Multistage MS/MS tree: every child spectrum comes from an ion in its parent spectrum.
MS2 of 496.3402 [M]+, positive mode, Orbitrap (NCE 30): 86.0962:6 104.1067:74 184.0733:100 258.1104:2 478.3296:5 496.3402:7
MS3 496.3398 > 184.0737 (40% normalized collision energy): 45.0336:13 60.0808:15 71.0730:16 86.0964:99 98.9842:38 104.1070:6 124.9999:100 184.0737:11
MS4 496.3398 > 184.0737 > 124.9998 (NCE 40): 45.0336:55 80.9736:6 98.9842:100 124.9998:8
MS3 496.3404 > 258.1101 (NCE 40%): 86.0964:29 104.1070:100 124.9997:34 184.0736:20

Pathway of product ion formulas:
C24H51NO7P+ -(C19H36O3)-> C5H15NO4P+ -(C3H9N)-> C2H6O4P+
C24H51NO7P+ -(C16H30O)-> C8H21NO6P+
{"formula": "C24H51NO7P+", "smiles": "CCCCCCCCCCCCCCCC(=O)OCC(O)COP(=O)(O)OCC[N+](C)(C)C"}
